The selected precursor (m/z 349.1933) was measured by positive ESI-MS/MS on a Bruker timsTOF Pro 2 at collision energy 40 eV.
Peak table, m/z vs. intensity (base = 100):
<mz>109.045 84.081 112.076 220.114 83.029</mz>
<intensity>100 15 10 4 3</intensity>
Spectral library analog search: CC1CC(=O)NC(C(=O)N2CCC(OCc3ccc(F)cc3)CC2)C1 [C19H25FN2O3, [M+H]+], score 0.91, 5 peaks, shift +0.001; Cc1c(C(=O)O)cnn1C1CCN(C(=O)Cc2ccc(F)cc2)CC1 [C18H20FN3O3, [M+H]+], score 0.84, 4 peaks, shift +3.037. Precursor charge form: [M+H]+. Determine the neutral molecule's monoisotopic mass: 348.1849. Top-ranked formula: C19H25FN2O3. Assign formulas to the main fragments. 112.076 C6H10NO+; 109.045 C7H6F+; 84.081 C5H10N+. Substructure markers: 109.045 = fluorobenzyl; 84.081 = tetrahydropyridinium (piperidine type). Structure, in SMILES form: CC1(C(=O)N2CCCC(OCc3ccccc3F)C2)CCC(=O)NC1.
